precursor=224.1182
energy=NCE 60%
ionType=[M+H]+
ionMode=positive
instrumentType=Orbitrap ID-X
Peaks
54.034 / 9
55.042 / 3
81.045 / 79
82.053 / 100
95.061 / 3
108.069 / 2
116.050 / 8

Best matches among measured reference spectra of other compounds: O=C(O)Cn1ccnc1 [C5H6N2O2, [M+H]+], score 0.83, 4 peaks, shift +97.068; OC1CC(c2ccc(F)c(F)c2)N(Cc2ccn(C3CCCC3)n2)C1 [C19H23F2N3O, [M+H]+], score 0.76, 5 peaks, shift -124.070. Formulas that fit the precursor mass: C14H13N3 (-0.1 ppm), C6H17N5O2S (+2.8 ppm). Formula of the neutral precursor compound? C14H13N3. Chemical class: Organoheterocyclic compounds / Imidazopyridines. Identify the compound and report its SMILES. N#Cc1ccc(C2CCCc3cncn32)cc1. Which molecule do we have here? Fadrozole.
